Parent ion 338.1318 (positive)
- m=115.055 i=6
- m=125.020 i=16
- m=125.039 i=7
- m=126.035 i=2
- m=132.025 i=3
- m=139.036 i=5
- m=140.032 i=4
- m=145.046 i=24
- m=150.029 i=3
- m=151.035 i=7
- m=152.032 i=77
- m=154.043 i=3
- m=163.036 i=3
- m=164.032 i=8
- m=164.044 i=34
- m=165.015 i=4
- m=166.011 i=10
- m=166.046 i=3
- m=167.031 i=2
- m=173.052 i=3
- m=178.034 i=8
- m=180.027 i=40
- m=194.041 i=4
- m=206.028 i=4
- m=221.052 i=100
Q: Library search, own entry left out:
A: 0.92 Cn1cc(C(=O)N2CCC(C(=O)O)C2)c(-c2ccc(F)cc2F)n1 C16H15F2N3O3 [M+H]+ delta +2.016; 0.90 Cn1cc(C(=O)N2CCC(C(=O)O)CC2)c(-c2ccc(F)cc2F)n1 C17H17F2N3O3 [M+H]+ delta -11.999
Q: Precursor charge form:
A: [M+H]+
Q: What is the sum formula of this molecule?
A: C16H17F2N3O3
Q: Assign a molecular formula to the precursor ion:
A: C16H18F2N3O3+
Q: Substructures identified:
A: ester; amide; methoxy; benzene ring; pyrazole; aryl fluoride
Q: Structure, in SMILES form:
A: COC(=O)CCCNC(=O)c1cn(C)nc1-c1ccc(F)cc1F
Q: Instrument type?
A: Bruker timsTOF Pro 2
Q: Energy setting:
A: 60 eV
Q: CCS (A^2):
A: 174.8
